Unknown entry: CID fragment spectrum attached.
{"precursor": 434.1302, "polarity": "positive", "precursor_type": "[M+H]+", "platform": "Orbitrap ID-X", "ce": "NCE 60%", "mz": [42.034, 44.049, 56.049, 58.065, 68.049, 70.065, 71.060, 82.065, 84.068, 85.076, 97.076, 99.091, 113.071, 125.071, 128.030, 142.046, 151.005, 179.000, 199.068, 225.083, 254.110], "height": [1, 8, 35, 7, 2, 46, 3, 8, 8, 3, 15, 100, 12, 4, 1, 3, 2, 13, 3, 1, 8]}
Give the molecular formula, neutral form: C19H18ClF2N7O
Structural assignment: O=C(Nc1c(F)cccc1F)N1CCN(Cc2nnnn2-c2ccc(Cl)cc2)CC1
